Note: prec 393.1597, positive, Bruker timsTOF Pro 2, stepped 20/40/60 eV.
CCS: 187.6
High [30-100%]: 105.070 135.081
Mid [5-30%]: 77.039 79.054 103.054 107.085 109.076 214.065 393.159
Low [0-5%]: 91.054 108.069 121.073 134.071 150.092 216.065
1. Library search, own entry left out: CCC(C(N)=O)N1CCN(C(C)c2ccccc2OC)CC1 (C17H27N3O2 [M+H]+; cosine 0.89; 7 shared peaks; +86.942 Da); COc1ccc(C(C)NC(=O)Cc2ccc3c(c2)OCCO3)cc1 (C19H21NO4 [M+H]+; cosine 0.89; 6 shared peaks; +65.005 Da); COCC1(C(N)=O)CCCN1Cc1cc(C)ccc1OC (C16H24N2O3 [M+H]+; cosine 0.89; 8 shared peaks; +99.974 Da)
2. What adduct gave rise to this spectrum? [M+H]+
3. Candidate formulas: C26H20N2O2 (-0.1 ppm), C18H24N4O4S (+1.5 ppm), C10H28N6O6S2 (+3.2 ppm), C21H26FO4P (-7.3 ppm); 131 CHNOPSFCl formulas within 10 ppm
4. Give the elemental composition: C18H24N4O4S
5. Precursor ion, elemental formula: C18H25N4O4S+
6. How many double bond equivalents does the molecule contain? 9
7. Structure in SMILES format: COc1ccc(C)cc1CNC(=O)C1c2cnn(C)c2CCN1S(C)(=O)=O
